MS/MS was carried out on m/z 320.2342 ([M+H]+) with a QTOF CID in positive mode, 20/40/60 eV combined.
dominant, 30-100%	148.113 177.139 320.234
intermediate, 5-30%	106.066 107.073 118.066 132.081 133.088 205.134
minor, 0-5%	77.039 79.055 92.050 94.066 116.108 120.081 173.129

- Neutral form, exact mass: 319.2260
- Precursor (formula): C18H30N3O2+
- Main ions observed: 205.134 C12H17N2O+; 177.139 C11H17N2+; 148.113 C10H14N+; 133.088 C9H11N+; 132.081 C9H10N+; 118.066 C8H8N+; 107.073 C7H9N+; 106.066 C7H8N+
- Which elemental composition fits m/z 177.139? C11H17N2+
- Which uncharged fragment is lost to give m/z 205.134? C6H13NO
- Suggest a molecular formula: C18H29N3O2
- rdbe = 6
- Groups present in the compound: amide, secondary amine, pyridine, morpholine
- Which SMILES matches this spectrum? Cc1cccnc1C(NCC(=O)N1CC(C)OC(C)C1)C(C)C
- Identified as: 1-(2,6-dimethylmorpholin-4-yl)-2-{[2-methyl-1-(3-methylpyridin-2-yl)propyl]amino}ethan-1-one
